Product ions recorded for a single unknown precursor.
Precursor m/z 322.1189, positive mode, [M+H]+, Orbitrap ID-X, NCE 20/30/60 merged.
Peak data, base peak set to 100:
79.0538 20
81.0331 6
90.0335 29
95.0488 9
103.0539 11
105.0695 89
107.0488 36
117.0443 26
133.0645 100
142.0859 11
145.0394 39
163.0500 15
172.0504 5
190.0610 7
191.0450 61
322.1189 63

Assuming [M+H]+, what neutral mass results? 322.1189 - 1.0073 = 321.1116 Da.
25 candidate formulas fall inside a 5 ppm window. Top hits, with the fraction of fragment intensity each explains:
C9H17FN7O3P +0.5 ppm, 92%
C18H15N3O3 +0.9 ppm, 100%
C11H15N9OS -1.3 ppm, 98%
C15H16FN3O4 -2.7 ppm, 100%
Fragment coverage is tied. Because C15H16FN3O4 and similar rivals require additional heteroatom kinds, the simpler C18H15N3O3 is chosen (+0.9 ppm; RDBE 13).
Diagnostic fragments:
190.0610 C9H8N3O2+, loss of C9H8O
145.0394 C8H5N2O+, loss of C10H11NO2
133.0645 C9H9O+, loss of C9H7N3O2
117.0443 C7H5N2+, loss of C11H11NO3
107.0488 C7H7O+, loss of C11H9N3O2
105.0695 C8H9+, loss of C10H7N3O3
103.0539 C8H7+, loss of C10H9N3O3
95.0488 C6H7O+, loss of C12H9N3O2
79.0538 C6H7+, loss of C12H9N3O3
The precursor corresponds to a C18H15N3O3 species with structure O=C(NC1COc2ccccc2C1)c1n[nH]c(=O)c2ccccc12.
